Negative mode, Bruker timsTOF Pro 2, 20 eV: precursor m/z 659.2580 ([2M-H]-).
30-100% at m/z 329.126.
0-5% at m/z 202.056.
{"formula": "C16H18N4O4"}
